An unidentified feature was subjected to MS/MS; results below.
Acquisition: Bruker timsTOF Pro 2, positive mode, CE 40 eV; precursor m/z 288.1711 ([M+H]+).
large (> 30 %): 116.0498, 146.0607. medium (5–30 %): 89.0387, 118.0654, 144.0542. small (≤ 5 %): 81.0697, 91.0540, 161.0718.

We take [M+H]+, so the intact neutral weighs 288.1711 - 1.0073 = 287.1638 Da.
Candidates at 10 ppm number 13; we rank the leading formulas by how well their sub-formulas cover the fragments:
C16H21N3O2 +1.6 ppm, 100%
C7H23FN7O2P +1.2 ppm, 39%
C11H22ClN7 +4.5 ppm, 37%
C9H21N9S -0.8 ppm, 15%
C9H18FN9O +6.9 ppm, 14%
Consensus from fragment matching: C16H21N3O2 (+1.6 ppm error, RDBE 8).
Main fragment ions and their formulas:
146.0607 C9H8NO+, loss of C7H14N2O
118.0654 C8H8N+, loss of C8H14N2O2
116.0498 C8H6N+, loss of C8H16N2O2
91.0540 C7H7+, loss of C9H15N3O2; benzyl/tropylium
89.0387 C7H5+, loss of C9H17N3O2
Rough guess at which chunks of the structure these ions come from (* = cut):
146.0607 *Cc1cc(C#N)ccc1OC
118.0654 *Cc1cc(C#N)ccc1*
116.0498 *Cc1cc(C#N)ccc1*
What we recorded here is 2-{[(5-cyano-2-methoxyphenyl)methyl]amino}cyclohexane-1-carboxamide, with formula C16H21N3O2 and SMILES COc1ccc(C#N)cc1CNC1CCCCC1C(N)=O.
